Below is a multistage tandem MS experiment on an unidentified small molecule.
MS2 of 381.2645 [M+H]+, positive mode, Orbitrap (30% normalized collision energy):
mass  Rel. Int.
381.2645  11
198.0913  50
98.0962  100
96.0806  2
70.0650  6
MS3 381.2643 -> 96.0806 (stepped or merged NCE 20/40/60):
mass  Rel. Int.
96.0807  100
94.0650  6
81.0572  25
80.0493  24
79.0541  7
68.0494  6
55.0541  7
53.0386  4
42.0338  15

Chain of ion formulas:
C23H33N4O+ -(C17H23N3O)-> C6H10N+
Formula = C23H32N4O
Smiles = Cc1ccc(-c2cc(C(=O)N3CCN(C4CCN(C)CC4)CC3)n(C)c2)cc1
Name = 1-[1-METHYL-4-(4-METHYLPHENYL)-1H-PYRROLE-2-CARBONYL]-4-(1-METHYLPIPERIDIN-4-YL)PIPERAZINE
